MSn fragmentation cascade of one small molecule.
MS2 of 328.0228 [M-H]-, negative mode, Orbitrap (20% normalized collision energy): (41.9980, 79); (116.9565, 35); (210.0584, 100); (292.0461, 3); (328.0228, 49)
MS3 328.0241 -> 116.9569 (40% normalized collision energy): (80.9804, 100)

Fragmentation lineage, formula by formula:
C14H15ClNO2S2- -(C10H13NO2S)-> C4H2ClS-
1. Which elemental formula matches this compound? C14H16ClNO2S2
2. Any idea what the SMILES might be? O=C(NCCC(CCO)c1cccs1)c1ccc(Cl)s1
